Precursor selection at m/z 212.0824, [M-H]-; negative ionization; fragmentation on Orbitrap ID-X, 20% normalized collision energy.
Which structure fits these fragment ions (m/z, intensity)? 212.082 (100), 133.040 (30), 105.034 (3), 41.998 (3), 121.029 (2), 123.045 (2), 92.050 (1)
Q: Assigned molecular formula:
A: C12H11N3O
Q: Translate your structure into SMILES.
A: O=C(NNc1ccccc1)c1ccncc1
